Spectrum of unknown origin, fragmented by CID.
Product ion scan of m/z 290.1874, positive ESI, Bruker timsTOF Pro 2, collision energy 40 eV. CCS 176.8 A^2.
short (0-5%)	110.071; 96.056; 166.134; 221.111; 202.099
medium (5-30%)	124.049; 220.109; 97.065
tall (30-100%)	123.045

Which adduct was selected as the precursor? [M+H]+
Give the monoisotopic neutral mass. 289.1790
The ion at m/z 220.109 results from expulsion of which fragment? C5H10
Give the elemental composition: C16H23N3O2
Which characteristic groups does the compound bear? amide; furan; pyrazole
Canonical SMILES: Cc1coc(C)c1C(=O)Nc1cnn(CCC(C)C)c1C
